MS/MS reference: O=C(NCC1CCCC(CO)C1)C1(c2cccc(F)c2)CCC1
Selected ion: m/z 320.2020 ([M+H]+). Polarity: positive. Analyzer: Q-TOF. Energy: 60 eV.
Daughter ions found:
109.0450;100 [C7H6F+] 121.0450;34 [C8H6F+] 149.0763;17 [C10H10F+] 101.0388;15 [C8H5+] 134.0527;14 [C9H7F+] 135.0601;10 [C9H8F+] 133.0451;8 [C9H6F+] 115.0544;8 [C9H7+] 129.0697;7 [C10H9+] 67.0544;7 [C5H7+]
147.0607;6 [C10H8F+] 128.0617;5 [C10H8+]
CCS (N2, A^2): 177.9
